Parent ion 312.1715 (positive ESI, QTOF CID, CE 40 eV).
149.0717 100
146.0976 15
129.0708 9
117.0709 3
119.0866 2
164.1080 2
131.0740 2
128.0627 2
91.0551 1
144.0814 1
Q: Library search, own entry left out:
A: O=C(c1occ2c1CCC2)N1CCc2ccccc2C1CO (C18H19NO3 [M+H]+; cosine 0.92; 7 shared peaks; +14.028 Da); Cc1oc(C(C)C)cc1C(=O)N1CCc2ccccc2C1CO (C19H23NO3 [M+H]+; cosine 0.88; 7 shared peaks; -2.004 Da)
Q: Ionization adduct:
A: [M+H]+
Q: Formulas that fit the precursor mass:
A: C18H21N3O2 (+2.7 ppm), C17H26ClNO2 (-3.2 ppm), C10H25N5O4S (+4.8 ppm), C13H22ClN7 (+5.5 ppm), C15H22F5N (-9.7 ppm); 25 CHNOPSFCl formulas within 10 ppm
Q: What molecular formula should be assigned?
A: C18H21N3O2
Q: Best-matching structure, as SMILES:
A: O=C(c1[nH]nc2c1CCCC2)N1CCc2ccccc2C1CO
